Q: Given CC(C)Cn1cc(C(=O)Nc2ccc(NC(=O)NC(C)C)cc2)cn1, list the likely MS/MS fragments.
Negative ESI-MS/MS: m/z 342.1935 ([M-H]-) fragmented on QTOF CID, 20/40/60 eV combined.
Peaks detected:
mz,intensity
342.1953,999
257.1420,410
192.1152,113
133.0413,275
123.0934,258
107.0620,46
105.0472,45
